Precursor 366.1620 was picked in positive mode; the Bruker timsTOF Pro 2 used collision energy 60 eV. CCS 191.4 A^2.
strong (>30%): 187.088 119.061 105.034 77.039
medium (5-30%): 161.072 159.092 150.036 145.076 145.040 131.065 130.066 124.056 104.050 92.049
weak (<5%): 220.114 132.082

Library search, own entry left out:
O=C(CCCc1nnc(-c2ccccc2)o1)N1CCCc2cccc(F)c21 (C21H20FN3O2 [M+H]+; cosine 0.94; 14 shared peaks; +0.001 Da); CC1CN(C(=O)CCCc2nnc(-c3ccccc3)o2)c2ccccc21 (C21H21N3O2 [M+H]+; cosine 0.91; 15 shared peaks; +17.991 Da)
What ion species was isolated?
[M+H]+
What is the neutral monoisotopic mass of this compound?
365.1540
Which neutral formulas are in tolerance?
C21H20FN3O2 (+2.1 ppm), C18H24ClF4N (+3.8 ppm), C11H24FN9S2 (-9.0 ppm); 73 CHNOPSFCl formulas within 10 ppm
Molecular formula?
C21H20FN3O2
Main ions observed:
220.114 C13H15FNO+; 150.036 C8H5FNO+; 145.076 C9H9N2+; 145.040 C8H5N2O+; 124.056 C7H7FN+; 119.061 C7H7N2+; 92.049 C6H6N+; 77.039 C6H5+
Give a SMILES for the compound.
O=C(CCCc1nnc(-c2ccccc2)o1)N1CCCc2ccc(F)cc21
